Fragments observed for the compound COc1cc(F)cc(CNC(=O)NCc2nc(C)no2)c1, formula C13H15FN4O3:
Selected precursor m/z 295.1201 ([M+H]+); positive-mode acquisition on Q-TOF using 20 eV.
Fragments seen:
    85.0401 / 0.08
    114.0665 / 1.00
    139.0567 / 0.39
    165.0094 / 0.04
    179.0939 / 0.03
    190.0347 / 0.04
CCS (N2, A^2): 232.9
